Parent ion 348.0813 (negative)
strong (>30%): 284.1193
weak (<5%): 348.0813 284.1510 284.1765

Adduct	[M-H]-
Candidate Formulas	C12H15N9S2 (-1.7 ppm), C11H19N5O4S2 (+2.1 ppm), C16H16FN3O3S (-3.0 ppm), C12H18ClFN5O2P (+4.3 ppm); 49 CHNOPSFCl formulas within 5 ppm
Formula	C16H16FN3O3S
Groups	amide, aniline nitrogen, sulfonamide, benzene ring, aryl fluoride
Smiles	Cc1cc2c(cc1NC(=O)c1cccc(F)c1)N(C)S(=O)(=O)N2C
Instrument	Orbitrap ID-X
Collision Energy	NCE 15%
